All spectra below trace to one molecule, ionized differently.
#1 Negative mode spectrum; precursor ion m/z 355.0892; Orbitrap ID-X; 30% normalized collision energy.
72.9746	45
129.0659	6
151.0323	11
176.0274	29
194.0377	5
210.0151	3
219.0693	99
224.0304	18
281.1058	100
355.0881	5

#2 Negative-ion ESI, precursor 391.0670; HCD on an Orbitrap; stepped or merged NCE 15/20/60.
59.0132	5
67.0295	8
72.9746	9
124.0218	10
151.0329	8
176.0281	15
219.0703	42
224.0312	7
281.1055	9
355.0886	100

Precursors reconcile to 356.0965 from 355.0892 as [M-H]-; 356.0976 from 391.0670 as [M+Cl]-.
Formula: C14H20N4O3S2
Fragments: from the [M-H]- precursor, 210.0151 C8H8N3S2-, 176.0274 C8H6N3S-, 72.9746 C2HOS-
Smiles: Cc1sc2nc(SCC(=O)NCCOCCO)nc(N)c2c1C
